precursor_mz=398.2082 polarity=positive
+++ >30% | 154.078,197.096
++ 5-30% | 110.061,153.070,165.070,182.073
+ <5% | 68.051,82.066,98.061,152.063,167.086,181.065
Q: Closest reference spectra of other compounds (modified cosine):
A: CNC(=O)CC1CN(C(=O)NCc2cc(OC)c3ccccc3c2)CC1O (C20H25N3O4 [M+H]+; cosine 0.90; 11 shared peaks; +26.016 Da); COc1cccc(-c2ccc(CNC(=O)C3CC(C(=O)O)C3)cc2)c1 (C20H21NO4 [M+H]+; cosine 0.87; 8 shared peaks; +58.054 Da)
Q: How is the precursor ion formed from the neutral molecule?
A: [M+H]+
Q: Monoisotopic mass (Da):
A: 397.2002
Q: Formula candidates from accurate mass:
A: C22H33ClFNS (+0.7 ppm), C15H24F5N7 (-1.0 ppm), C22H27N3O4 (+1.9 ppm), C15H29F6N3S (+5.8 ppm), C14H28FN5O7 (+9.2 ppm); 72 CHNOPSFCl formulas within 10 ppm
Q: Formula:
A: C22H27N3O4
Q: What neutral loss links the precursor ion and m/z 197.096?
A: C8H15N3O3
Q: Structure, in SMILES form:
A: CNC(=O)CC1CN(C(=O)NCc2ccc(-c3cccc(OC)c3)cc2)CC1O
Q: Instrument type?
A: Bruker timsTOF Pro 2
Q: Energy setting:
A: 60 eV
Q: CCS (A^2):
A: 199.9
